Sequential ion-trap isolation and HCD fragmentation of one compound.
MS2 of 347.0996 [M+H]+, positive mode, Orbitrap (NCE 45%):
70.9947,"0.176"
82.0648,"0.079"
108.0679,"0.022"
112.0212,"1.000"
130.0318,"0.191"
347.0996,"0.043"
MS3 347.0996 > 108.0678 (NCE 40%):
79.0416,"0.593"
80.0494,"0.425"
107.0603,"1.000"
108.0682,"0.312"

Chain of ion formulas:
C16H19N4OS2+ -(C10H11N2OS2)-> C6H8N2+
MolecularFormula: C16H18N4OS2
2D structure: Cc1nc(CN2CCC(c3nnc(-c4ccsc4)o3)CC2)cs1
